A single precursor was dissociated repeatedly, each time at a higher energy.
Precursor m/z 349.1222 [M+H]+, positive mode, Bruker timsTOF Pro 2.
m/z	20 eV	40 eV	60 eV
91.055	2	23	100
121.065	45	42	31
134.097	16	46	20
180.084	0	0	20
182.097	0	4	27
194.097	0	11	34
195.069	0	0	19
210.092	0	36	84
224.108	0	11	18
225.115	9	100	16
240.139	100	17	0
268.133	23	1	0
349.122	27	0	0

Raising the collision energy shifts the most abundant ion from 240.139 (C16H18NO+) to 91.055 (C7H7+).
{"fragments": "268.133 C17H18NO2+; 240.139 C16H18NO+; 224.108 C15H14NO+; 134.097 C9H12N+; 121.065 C8H9O+; 91.055 C7H7+", "formula": "C17H20N2O4S", "name": "N-(2,3-dimethyl-5-sulfamoylphenyl)-2-(2-methoxyphenyl)acetamide", "smiles": "COc1ccccc1CC(=O)Nc1cc(S(N)(=O)=O)cc(C)c1C"}
